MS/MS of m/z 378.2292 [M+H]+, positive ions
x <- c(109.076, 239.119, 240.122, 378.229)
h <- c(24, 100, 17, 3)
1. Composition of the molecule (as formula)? C22H27N5O
2. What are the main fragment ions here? 239.119 C15H15N2O+, 109.076 C6H9N2+
3. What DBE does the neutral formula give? 12
4. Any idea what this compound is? 1-cyclopentyl-N-[(1,5-dimethyl-1H-pyrazol-4-yl)methyl]-N-methyl-5-phenyl-1H-pyrazole-4-carboxamide
5. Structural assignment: Cc1c(CN(C)C(=O)c2cnn(C3CCCC3)c2-c2ccccc2)cnn1C
6. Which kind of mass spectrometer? Bruker timsTOF Pro 2
7. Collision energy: 20 eV
8. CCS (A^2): 197.9
